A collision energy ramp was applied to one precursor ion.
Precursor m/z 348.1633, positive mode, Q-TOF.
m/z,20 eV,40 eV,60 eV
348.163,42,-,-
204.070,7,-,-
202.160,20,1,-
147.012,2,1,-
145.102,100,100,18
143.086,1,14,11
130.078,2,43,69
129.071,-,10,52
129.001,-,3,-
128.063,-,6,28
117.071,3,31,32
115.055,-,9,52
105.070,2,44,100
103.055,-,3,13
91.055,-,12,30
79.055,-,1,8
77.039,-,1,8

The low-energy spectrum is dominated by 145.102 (C11H13+), the high-energy spectrum by 105.070 (C8H9+).
1. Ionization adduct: [M+H]+
2. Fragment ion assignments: 202.160 C14H20N+; 145.102 C11H13+; 143.086 C11H11+; 130.078 C10H10+; 129.071 C10H9+; 128.063 C10H8+; 117.071 C9H9+; 115.055 C9H7+
3. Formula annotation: C19H25NO3S
4. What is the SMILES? Cc1ccccc1C1CC(N(C(=O)C2CCS(=O)(=O)C2)C2CC2)C1
